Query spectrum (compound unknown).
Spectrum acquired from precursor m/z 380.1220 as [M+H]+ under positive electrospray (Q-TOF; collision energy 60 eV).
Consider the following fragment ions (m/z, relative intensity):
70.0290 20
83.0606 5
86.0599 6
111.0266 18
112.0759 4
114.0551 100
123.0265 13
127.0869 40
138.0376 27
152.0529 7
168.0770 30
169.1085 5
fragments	138.0376 C7H8NS+, 111.0266 C6H7S+, 70.0290 C3H4NO+
formula	C16H21N5O2S2
rdbe	9
groups	amide, aniline nitrogen, thioether, morpholine, thiophene
smiles	Cn1c(SCC(=O)N2CCc3sccc3C2)nnc1N1CCOCC1
